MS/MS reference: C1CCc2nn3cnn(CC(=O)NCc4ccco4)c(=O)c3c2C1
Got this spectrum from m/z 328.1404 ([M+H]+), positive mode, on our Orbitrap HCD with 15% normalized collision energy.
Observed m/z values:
strong (>30%): 81.0331 231.0878
medium (5-30%): 203.0926
weak (<5%): 328.1403 246.0988
